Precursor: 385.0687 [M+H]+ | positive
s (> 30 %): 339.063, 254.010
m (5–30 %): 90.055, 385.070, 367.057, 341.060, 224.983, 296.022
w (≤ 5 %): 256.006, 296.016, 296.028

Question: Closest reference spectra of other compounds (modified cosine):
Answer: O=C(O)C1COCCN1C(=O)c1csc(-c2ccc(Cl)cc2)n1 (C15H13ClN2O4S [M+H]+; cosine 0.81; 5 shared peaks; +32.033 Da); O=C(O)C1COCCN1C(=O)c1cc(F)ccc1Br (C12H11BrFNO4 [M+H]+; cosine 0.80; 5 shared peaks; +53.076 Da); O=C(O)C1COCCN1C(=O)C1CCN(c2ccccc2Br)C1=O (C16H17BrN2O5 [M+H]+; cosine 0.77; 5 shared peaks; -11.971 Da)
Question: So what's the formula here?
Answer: C13H15F3N2O6S
Question: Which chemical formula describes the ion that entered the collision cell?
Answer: C13H16F3N2O6S+
Question: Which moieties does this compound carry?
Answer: carboxylic acid, amide, sulfonamide, benzene ring, trifluoromethyl
Question: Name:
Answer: (2S)-2-{3-[4-(trifluoromethoxy)benzenesulfonamido]propanamido}propanoic acid
Question: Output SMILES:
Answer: CC(NC(=O)CCNS(=O)(=O)c1ccc(OC(F)(F)F)cc1)C(=O)O
Question: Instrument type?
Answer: Bruker timsTOF Pro 2
Question: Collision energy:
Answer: 20 eV
Question: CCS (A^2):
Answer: 184.9
